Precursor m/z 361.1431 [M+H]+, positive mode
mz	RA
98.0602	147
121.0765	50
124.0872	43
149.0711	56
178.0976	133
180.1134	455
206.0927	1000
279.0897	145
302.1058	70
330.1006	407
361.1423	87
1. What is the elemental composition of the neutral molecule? C18H21ClN4O2
2. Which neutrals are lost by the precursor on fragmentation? CH5N (methylamine) to 330.1006
3. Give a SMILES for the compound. CN1C(=O)CC(C(=O)NCCc2cccc(Cl)c2)C1c1cnn(C)c1
4. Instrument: Bruker timsTOF Pro 2
5. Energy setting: 20 eV
6. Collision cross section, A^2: 181.8
